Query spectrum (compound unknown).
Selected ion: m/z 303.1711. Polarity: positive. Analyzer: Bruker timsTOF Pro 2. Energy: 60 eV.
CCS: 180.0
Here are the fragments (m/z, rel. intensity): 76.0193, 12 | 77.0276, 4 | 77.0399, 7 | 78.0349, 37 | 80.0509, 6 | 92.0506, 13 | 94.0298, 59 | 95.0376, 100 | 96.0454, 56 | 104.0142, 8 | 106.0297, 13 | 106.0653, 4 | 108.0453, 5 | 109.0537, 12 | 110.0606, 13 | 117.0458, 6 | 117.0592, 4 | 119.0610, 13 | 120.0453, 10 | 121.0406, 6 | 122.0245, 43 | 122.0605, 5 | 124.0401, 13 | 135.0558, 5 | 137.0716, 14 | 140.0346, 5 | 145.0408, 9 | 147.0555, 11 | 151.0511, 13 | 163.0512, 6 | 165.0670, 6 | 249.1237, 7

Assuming [M+H]+, subtracting the adduct gives 303.1711 - 1.0073 = 302.1638 Da for the neutral.
We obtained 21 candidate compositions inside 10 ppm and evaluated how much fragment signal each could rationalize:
C10H22N8OS +0.3 ppm, 91%
C17H22N2O3 +2.6 ppm, 100%
C11H23N6O2P +6.0 ppm, 95%
C10H19FN8O2 +7.7 ppm, 92%
C12H20F2N6O -9.4 ppm, 90%
Best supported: C17H22N2O3, mass error +2.6 ppm, RDBE 8.
How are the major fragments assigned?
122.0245 C6H4NO2+, loss of C11H19NO
96.0454 C5H6NO+, loss of C12H17NO2
95.0376 C5H5NO+, loss of C12H18NO2
94.0298 C5H4NO+, loss of C12H19NO2
78.0349 C5H4N+, loss of C12H19NO3
Explained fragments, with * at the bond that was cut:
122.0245 *Oc1cc(C(*)=O)ccn1
96.0454 *Oc1cc(*)ccn1
95.0376 *Oc1cc(*)ccn1
94.0298 *Oc1cc(*)ccn1
The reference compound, c1(C(=O)N2CCOC(C3CC3)C2)ccnc(OC2CCC2)c1, has the formula C17H22N2O3.
